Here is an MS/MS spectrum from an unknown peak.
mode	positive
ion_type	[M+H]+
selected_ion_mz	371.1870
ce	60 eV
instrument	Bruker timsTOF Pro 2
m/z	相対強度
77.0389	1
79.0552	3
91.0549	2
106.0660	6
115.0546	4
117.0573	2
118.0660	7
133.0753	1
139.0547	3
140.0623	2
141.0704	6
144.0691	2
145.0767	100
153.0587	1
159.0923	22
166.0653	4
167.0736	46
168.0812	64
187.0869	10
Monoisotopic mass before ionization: 370.1794
Parent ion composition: C23H23N4O+
Best-fit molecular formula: C23H22N4O
List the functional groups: amide, benzene ring, pyridine, imidazole
Output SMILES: Cc1cccc2[nH]c(CCC(=O)NCc3ccc(-c4ccncc4)cc3)nc12
